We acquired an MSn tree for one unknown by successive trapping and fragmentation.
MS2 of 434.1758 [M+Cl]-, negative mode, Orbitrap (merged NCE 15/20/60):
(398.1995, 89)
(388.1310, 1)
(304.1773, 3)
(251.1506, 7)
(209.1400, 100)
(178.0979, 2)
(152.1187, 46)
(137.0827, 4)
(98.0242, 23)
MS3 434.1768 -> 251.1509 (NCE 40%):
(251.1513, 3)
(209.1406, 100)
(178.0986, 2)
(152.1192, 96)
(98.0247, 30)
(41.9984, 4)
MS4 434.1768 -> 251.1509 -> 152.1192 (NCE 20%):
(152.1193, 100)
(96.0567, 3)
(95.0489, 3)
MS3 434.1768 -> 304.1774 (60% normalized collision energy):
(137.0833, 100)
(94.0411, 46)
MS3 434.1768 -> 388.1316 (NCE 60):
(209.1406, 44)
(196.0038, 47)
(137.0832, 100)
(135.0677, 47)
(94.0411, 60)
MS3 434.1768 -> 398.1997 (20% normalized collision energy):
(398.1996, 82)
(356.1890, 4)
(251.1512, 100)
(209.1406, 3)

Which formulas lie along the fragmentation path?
C21H26ClFN5O2- -(C9H7ClFN)-> C12H19N4O2- -(C4H5NO2)-> C8H14N3-
C21H26ClFN5O2- -(C2H6O)-> C19H20ClFN5O-
C21H26ClFN5O2- -(ClH)-> C21H25FN5O2-
Q: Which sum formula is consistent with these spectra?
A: C21H26FN5O2
Q: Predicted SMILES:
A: CC(=O)NC(Cc1c[nH]c2cc(F)ccc12)C(=O)Nc1cc(CC(C)(C)C)[nH]n1
